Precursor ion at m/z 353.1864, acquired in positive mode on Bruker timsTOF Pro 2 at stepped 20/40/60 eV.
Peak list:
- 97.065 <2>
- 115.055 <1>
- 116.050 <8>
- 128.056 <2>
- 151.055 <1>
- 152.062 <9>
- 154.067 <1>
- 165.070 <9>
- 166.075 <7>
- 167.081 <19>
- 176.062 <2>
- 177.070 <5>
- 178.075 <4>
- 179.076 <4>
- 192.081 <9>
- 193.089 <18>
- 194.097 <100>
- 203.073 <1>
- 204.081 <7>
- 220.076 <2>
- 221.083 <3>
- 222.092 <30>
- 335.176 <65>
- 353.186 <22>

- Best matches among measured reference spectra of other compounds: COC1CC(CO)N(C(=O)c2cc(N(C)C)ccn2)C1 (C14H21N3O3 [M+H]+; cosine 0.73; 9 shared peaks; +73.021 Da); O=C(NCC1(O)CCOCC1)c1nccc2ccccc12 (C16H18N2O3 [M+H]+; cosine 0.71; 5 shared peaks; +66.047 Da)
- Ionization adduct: [M+H]+
- Anyone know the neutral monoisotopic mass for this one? 352.1787
- Elemental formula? C21H24N2O3
- Which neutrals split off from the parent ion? H2O (water) to 335.176
- Structure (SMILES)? N#Cc1ccccc1COc1cccc(CNCC2(O)CCOCC2)c1
